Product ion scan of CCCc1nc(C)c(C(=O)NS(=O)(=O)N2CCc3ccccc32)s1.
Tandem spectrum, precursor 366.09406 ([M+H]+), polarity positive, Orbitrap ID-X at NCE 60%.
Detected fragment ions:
167.06394=100
138.02470=26
120.08085=11
113.02941=5
142.06863=5
118.06516=4
185.07463=3
91.05422=3
139.03256=2
70.99499=2
156.03531=2
